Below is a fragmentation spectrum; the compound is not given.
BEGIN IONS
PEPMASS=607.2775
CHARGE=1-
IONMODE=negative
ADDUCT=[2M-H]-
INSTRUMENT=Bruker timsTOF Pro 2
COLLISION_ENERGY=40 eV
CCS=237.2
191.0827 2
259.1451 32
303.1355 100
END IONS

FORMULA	C16H20N2O4
SMILES	N(Cc1ccc(C(=O)N2CCC(C)(C(=O)O)C2)cc1)C(C)=O
NAME	1-[4-(acetamidomethyl)benzoyl]-3-methylpyrrolidine-3-carboxylic acid
